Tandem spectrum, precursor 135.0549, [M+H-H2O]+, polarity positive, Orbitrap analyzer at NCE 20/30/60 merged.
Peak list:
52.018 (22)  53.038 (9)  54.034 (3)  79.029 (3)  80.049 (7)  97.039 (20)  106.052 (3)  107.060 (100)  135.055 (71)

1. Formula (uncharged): C7H8N2O2
2. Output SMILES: O=C(O)CCc1cnccn1
3. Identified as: 3-(Pyrazin-2-yl)propanoic acid
